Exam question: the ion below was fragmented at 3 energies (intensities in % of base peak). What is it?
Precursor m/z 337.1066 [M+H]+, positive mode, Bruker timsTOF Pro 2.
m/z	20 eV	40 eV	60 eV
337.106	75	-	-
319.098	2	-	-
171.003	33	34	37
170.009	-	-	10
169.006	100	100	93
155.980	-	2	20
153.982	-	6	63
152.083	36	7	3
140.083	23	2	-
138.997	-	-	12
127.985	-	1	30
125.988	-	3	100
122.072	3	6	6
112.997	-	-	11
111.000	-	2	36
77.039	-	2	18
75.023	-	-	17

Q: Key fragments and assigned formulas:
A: 169.006 C8H6ClO2+, 152.083 C7H10N3O+, 140.083 C6H10N3O+, 111.000 C6H4Cl+, 77.039 C6H5+, 75.023 C6H3+
Q: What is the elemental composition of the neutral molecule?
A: C15H17ClN4O3
Q: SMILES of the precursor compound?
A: COc1cccc(Cl)c1C(=O)NCC1CCOC1c1ncn[nH]1
Q: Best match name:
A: 2-chloro-6-methoxy-N-{[(2S,3S)-2-(1H-1,2,4-triazol-5-yl)oxolan-3-yl]methyl}benzamide
